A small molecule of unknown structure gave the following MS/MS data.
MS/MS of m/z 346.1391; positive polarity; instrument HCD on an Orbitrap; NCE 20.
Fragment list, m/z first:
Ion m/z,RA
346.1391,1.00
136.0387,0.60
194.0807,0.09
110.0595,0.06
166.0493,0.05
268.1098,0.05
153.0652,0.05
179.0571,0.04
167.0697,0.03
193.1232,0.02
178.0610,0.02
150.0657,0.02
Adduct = [M+H]+
Neutral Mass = 345.1325
Precursor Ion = C17H20N3O5+
Fragments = 194.0807 C10H12NO3+; 179.0571 C9H9NO3+; 153.0652 C7H9N2O2+; 136.0387 C7H6NO2+; 110.0595 C6H8NO+
Formula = C17H19N3O5
Rdbe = 10
Groups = amide, methoxy, benzene ring, pyridine
Smiles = COc1cc(OC)c(OC)cc1C=NNC(=O)c1ccc(=O)n(C)c1
